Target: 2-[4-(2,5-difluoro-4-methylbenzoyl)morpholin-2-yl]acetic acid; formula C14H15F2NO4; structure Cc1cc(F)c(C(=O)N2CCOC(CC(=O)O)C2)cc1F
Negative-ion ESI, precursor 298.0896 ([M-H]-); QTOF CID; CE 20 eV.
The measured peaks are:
strong (>30%): 127.036 [C7H5F2-] 171.027 204.083 [C12H11FNO-] 234.094 [C13H13FNO2-]
medium (5-30%): 86.024 [C3H4NO2-] 189.058 190.067 [C11H9FNO-] 298.089 [C14H14F2NO4-]
Collision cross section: 171.8
